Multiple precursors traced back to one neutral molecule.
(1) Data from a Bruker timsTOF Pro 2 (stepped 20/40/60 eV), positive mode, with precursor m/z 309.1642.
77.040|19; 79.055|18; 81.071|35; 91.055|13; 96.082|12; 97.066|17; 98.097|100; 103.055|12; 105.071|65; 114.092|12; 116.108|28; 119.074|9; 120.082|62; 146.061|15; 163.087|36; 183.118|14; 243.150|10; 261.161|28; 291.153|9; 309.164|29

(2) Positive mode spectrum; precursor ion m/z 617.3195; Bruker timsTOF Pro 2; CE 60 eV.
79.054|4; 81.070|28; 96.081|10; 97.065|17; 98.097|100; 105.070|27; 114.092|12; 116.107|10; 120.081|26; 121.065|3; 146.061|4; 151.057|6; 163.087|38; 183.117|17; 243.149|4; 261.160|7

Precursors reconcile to 308.1569 from 309.1642 as [M+H]+; 308.1561 from 617.3195 as [2M+H]+.
Which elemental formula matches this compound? C16H24N2O2S. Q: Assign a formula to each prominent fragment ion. from the [M+H]+ precursor, 163.087 C9H11N2O+, 120.082 C8H10N+, 105.071 C8H9+, 98.097 C6H12N+, 81.071 C6H9+. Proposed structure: CSCc1cccc(CNC(=O)NC2CCC(O)CC2)c1.
